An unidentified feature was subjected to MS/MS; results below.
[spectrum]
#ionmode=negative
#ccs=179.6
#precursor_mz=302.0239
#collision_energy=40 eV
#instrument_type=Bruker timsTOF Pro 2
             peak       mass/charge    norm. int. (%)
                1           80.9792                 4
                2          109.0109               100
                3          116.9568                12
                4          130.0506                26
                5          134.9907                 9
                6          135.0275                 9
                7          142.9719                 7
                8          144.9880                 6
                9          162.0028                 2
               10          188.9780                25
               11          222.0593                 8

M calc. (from [M-H]-): 302.0239 + 1.0073 = 303.0312 Da
Formula: C12H14ClNO4S, -6.7 ppm, RDBE 6 (one of 62 candidates at 10 ppm).
Top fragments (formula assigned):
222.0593 C11H12NO2S-, loss of CHClO2
134.9907 C7H3OS-, loss of C5H10ClNO3
130.0506 C5H8NO3-, loss of C7H5ClOS
116.9568 C4H2ClS-, loss of C8H11NO4
109.0109 C6H5S-, loss of C6H8ClNO4
Suggested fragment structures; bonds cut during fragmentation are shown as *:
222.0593 *c1ccc(CCC(=O)N2CCOCC2*)s1
134.9907 *C(=O)CCc1ccc(*)s1
130.0506 *N1CCOCC1C(=O)O
116.9568 *c1ccc(Cl)s1
Record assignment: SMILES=Clc1ccc(CCC(=O)N2CCOCC2C(=O)O)s1; formula=C12H14ClNO4S
